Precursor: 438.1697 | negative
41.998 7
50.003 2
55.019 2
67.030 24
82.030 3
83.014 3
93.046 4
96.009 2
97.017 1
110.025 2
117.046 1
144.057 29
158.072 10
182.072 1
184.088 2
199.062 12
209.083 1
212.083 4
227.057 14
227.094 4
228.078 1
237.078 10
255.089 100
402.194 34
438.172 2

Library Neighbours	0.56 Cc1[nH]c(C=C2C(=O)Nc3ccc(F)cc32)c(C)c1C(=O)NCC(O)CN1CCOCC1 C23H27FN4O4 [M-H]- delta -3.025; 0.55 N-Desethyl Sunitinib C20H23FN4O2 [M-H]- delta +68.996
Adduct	[M+Cl]-
Neutral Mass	403.2008
Formula	C23H25N5O2
Neutral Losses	ClH (hydrogen chloride) to 402.194
Diagnostic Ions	41.998 = cyanate
Smiles	Cc1cc(C)c(N2CC(C(=O)NCc3ccnc(-n4ccnc4)c3)CC2=O)c(C)c1
Instrument	Orbitrap ID-X, MSn scans merged into one pseudo-MS2
Collision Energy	NCE 20/30/40/60 merged
